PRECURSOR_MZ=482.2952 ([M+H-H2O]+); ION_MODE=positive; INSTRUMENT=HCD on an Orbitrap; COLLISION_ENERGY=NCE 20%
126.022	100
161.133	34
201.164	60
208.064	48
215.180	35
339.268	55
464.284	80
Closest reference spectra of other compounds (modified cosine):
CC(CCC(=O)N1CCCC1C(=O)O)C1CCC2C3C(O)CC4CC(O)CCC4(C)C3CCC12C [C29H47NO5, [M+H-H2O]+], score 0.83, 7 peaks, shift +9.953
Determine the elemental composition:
C26H45NO6S
Losses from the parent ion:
H2O (water) to 464.284
Sum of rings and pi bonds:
5
Which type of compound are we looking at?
Lipids and lipid-like molecules > Steroids and steroid derivatives > Bile acids, alcohols and derivatives
Which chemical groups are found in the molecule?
amide, alcohol, sulfonic acid, steroid-type tetracycle
Structure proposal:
CC(CCC(=O)NCCS(=O)(=O)O)C1CCC2C3C(O)CC4CC(O)CCC4(C)C3CCC12C
Typical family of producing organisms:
Hominidae
